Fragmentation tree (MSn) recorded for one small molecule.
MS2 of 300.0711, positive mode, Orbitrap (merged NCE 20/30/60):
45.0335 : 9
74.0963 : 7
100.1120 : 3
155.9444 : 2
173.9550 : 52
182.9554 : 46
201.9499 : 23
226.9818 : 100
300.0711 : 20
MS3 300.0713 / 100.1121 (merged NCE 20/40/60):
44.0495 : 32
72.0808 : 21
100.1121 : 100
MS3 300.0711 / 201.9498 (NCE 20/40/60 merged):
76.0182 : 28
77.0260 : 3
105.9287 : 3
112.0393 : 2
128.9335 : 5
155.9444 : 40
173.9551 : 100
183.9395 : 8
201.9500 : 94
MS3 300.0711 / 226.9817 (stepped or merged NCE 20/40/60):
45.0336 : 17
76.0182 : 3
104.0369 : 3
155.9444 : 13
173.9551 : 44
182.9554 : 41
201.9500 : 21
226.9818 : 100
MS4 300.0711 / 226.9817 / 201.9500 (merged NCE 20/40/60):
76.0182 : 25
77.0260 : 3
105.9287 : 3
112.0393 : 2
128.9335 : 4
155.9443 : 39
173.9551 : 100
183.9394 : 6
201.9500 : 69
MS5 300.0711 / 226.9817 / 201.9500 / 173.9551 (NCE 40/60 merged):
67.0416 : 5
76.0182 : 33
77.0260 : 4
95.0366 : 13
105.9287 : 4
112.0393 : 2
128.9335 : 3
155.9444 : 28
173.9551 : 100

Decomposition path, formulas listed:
C12H19BrN3O+, minus C6H5BrN2O gives C6H14N+
C12H19BrN3O+, minus C4H11N gives C8H8BrN2O+
Question: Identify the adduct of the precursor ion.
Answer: [M+H]+
Question: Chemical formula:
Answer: C12H18BrN3O
Question: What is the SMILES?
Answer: CCN(CC)CCNC(=O)c1ccc(Br)cn1
